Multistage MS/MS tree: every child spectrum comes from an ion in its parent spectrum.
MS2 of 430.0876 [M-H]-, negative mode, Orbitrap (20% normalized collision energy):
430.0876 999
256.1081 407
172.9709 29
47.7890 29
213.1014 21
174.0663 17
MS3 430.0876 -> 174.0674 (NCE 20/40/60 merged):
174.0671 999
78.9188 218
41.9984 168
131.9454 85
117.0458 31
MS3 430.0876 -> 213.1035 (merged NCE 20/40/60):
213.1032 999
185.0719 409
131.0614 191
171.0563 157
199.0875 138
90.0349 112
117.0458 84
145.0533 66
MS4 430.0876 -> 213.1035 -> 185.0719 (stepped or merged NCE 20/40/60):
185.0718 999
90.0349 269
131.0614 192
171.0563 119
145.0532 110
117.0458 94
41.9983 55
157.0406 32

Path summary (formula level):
C19H21BrN5O2- -(C10H13BrN2O)-> C9H8N3O-
C19H21BrN5O2- -(C6H8BrN3O)-> C13H13N2O- -(C2H4)-> C11H9N2O-
Which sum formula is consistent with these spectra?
C19H22BrN5O2
SMILES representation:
C(C)(=NNC(=O)c1c(Br)c(C)nn1C)c1cccc(NC(=O)C2CCC2)c1
Identity:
N-(3-{N-[(4-bromo-1,3-dimethyl-1H-pyrazol-5-yl)carbonyl]ethanehydrazonoyl}phenyl)cyclobutanecarboxamide
